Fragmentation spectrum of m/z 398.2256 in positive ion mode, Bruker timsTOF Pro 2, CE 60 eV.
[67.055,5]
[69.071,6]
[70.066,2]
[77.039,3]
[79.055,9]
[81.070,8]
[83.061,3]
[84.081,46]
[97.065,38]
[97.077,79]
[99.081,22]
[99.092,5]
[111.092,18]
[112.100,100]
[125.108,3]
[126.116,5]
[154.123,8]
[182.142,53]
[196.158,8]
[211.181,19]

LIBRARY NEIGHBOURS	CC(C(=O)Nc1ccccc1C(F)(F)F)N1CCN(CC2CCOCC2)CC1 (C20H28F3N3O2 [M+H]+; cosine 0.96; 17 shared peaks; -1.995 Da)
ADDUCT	[M+H]+
CANDIDATE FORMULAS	C22H33ClFNO2 (-0.2 ppm), C20H29F2N3O3 (+1.6 ppm), C18H31F4N3S (+2.1 ppm); 55 CHNOPSFCl formulas within 10 ppm
FORMULA	C20H29F2N3O3
PRECURSOR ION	C20H30F2N3O3+
FRAGMENTS	182.142 C10H18N2O+, 112.100 C6H12N2+, 97.077 C5H9N2+
SMILES	CC(C(=O)Nc1ccccc1OC(F)F)N1CCN(CC2CCOCC2)CC1
